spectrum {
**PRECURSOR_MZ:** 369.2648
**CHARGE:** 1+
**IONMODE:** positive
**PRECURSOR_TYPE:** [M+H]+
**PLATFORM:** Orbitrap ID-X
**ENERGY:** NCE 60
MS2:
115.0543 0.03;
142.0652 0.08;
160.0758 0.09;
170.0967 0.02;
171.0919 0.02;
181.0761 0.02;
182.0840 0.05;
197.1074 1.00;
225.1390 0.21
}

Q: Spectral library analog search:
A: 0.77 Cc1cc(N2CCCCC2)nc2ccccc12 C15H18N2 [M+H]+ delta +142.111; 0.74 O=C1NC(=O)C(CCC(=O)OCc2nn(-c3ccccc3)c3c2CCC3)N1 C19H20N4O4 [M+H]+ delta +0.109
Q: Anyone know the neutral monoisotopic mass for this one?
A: 368.2576
Q: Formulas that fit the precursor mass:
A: C22H32N4O (-0.2 ppm), C21H36O5 (+3.4 ppm), C20H37N2O2P (-4.7 ppm); 12 CHNOPSFCl formulas within 5 ppm
Q: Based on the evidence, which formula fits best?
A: C22H32N4O
Q: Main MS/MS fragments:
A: 225.1390 C15H17N2+, 197.1074 C13H13N2+, 142.0652 C10H8N+
Q: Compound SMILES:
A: OC(CNCc1cc2ccccc2nc1N1CCCCC1)CN1CCCC1
